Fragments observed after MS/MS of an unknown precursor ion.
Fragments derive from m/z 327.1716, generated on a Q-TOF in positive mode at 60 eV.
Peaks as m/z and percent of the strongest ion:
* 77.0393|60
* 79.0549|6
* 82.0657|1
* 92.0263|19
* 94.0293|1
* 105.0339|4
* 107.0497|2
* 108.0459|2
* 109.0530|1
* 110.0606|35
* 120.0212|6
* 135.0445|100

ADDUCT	[M+H]+
NEUTRAL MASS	326.1630
PRECURSOR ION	C19H23N2O3+
FRAGMENTS	135.0445 C8H7O2+, 120.0212 C7H4O2+, 110.0606 C6H8NO+, 92.0263 C6H4O+, 77.0393 C6H5+
DIAGNOSTIC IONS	135.0445 = methylenedioxybenzyl or methoxybenzoyl; 105.0339 = benzoyl; 77.0393 = phenyl
FORMULA	C19H22N2O3
RDBE	10
GROUPS	amide, methoxy, benzene ring, pyridine, piperidine
SMILES	COc1ccccc1C(=O)N1CCC(Oc2ccncc2C)CC1
